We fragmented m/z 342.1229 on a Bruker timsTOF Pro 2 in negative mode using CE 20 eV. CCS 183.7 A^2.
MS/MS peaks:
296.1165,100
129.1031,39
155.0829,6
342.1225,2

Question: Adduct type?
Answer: [M+HCOO]-
Question: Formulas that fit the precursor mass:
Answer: C11H23NO6S (+0.3 ppm), C14H20ClN3O2 (+1.0 ppm), C13H20N3O3P (+1.6 ppm), C12H16F5N3 (-5.9 ppm); 27 CHNOPSFCl formulas within 10 ppm
Question: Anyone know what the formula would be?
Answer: C14H20ClN3O2
Question: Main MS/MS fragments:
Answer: 296.1165 C14H19ClN3O2-, 155.0829 C7H11N2O2-, 129.1031 C6H13N2O-
Question: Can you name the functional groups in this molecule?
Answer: amide, urea, benzene ring, aryl chloride
Question: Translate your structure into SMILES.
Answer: N(CCNC(=O)NCc1ccccc1Cl)C(=O)C(C)C
